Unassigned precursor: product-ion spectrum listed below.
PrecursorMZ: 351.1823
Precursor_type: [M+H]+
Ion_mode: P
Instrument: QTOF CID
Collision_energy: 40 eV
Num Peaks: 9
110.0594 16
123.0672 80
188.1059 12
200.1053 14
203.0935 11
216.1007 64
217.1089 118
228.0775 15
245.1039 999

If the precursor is [M+H]+, then M = 351.1823 - 1.0073 = 350.1750 Da.
Mass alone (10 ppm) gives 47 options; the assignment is C20H22N4O2, error +2.1 ppm, RDBE 12.
Product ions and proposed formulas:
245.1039 C12H13N4O2+, loss of C8H10
217.1089 C11H13N4O+, loss of C9H10O
123.0672 C5H7N4+, loss of C15H16O2
Cleavage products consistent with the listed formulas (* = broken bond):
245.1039 *Oc1ccc(Cc2cnc(N)nc2N)cc1OC
123.0672 *Cc1cnc(N)nc1N
Record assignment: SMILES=COc1cc(Cc2cnc(N)nc2N)ccc1OCc1ccc(C)cc1; formula=C20H22N4O2
